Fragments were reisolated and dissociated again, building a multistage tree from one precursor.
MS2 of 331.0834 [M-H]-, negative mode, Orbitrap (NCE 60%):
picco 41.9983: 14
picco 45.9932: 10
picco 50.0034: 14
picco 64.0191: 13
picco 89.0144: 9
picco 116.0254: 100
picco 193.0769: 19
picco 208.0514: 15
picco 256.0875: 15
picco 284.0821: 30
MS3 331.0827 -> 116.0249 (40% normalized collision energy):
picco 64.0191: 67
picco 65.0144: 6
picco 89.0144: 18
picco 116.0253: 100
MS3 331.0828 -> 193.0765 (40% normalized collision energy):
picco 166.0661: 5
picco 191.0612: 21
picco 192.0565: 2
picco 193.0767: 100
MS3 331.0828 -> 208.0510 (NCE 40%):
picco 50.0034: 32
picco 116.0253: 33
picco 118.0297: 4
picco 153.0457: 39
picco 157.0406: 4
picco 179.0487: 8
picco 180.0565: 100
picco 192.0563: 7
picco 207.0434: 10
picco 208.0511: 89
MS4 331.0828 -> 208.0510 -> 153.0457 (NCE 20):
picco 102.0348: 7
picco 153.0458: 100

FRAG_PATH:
C18H11N4O3- -(C12H9NO3)-> C6H2N3-
C18H11N4O3- -(C6H5NO2)-> C12H6N3O- -(C2HNO)-> C10H5N2-
What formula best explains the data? C18H12N4O3. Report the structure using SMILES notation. O=[N+]([O-])c1ccc(Nc2ccccc2-c2ccccc2)c2nonc12. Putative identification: 10074-G5.
